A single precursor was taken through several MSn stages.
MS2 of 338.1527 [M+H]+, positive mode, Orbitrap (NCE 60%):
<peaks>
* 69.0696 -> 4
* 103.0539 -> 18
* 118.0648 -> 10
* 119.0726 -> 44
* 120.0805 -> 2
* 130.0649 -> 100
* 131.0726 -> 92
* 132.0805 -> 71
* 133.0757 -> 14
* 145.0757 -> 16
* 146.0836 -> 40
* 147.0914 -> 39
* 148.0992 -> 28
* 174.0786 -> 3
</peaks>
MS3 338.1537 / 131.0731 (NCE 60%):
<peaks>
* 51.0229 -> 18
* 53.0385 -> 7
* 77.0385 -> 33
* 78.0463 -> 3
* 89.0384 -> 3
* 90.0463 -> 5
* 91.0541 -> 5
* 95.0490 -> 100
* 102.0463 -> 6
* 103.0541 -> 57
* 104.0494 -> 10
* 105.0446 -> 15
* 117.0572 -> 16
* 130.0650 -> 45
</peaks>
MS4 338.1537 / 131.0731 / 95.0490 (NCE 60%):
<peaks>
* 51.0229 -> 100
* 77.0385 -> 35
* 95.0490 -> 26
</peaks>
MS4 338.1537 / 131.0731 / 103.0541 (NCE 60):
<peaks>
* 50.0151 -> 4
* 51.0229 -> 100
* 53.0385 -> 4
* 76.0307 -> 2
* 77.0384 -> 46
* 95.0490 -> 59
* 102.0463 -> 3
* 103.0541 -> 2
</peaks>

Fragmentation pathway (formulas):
C16H24N3O3S+, minus C7H15N2O3S gives C9H9N+, minus CH2N gives C8H7+
- What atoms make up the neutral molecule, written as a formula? C16H23N3O3S
- Can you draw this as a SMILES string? CS(=O)(=O)Nc1cccc2c1CCN(C(=O)NCC1CCC1)C2
